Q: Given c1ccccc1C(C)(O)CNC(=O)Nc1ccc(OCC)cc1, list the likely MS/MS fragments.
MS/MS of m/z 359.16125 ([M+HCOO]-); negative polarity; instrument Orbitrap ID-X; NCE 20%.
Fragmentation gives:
41.99805;9 = CNO- | 44.99768;30 | 176.07075;100 | 313.15491;30 = C18H21N2O3-
